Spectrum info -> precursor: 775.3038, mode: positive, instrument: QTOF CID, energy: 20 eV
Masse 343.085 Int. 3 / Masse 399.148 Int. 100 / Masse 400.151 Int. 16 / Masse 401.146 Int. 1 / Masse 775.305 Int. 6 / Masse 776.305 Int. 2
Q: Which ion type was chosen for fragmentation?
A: [2M+Na]+
Q: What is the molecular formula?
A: C18H24N4O3S
Q: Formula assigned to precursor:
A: C36H48N8NaO6S2+
